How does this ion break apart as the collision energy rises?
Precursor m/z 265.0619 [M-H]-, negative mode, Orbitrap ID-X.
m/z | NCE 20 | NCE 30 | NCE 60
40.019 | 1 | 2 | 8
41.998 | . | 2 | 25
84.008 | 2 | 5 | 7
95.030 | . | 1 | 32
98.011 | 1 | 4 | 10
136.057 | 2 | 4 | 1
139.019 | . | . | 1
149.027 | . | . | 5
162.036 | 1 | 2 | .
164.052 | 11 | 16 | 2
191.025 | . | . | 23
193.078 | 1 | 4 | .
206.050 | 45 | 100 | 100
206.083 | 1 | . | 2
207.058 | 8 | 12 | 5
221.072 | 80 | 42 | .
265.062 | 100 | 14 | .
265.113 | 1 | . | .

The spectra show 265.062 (C12H10FN2O4-) as the strongest signal at low energy, with 206.050 (C10H7FN2O2-) taking its place at high energy.
Question: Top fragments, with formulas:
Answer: 221.072 C11H10FN2O2-, 207.058 C10H8FN2O2-, 206.050 C10H7FN2O2-, 164.052 C9H7FNO-, 41.998 CNO-
Question: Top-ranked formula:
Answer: C12H11FN2O4
Question: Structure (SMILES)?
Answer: CC1(c2ccc(F)cc2)NC(=O)N(CC(=O)O)C1=O
